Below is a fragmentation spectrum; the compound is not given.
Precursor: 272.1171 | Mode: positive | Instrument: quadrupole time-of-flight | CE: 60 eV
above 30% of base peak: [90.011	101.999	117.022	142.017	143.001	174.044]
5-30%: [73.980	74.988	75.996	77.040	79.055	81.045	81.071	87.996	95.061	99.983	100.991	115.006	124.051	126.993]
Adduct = [M+H]+
Neutral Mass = 271.1088
Formula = C12H18ClN3O2
Smiles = COc1ncc(Cl)c(N(C)CC2(O)CCCC2)n1
